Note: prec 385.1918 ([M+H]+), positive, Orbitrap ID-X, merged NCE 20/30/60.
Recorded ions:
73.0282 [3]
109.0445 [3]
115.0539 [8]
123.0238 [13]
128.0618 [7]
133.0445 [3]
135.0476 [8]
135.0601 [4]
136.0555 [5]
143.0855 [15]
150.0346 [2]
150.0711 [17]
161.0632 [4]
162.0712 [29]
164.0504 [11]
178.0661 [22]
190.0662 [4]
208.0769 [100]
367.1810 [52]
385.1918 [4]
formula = C22H25FN2O3
smiles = O=C(NCC1(C(O)c2ccccc2)CC1)c1cc(F)ccc1N1CCOCC1
